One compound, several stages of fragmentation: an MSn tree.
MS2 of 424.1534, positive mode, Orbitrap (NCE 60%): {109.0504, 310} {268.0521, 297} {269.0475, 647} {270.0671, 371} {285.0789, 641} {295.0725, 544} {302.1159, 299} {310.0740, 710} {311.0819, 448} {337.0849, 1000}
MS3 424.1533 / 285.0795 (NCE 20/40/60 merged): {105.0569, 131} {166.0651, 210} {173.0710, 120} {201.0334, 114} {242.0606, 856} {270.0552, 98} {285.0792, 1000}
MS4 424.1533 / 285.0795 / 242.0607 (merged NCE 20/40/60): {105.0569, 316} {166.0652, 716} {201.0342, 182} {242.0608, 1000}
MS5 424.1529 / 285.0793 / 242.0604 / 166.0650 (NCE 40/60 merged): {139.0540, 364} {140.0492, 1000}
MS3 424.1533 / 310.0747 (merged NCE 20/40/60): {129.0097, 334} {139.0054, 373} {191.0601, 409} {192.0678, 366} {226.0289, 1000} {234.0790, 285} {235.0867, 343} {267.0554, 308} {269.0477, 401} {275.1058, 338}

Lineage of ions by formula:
C22H23ClN5O2+, minus C6H9N3O gives C16H14ClN2O+, minus C2H3O gives C14H11ClN2+
C22H23ClN5O2+, minus C5H10N2O gives C17H13ClN3O+
1. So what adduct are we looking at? [M+H]+
2. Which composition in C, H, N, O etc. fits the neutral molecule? C22H22ClN5O2
3. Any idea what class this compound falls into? Organoheterocyclic compounds > Benzodiazepines > 1,4-benzodiazepines
4. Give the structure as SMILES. CCNC(=O)CC1N=C(c2ccc(Cl)cc2)c2cc(OC)ccc2-n2c(C)nnc21
